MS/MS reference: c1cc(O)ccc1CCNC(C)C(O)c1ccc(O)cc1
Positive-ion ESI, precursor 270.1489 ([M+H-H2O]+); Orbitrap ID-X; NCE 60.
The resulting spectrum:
over 30% | 91.0538 [C7H7+],93.0695 [C7H9+],95.0487 [C6H7O+],103.0538 [C8H7+],105.0695 [C8H9+],121.0644 [C8H9O+]
5 to 30% | 133.0644 [C9H9O+]
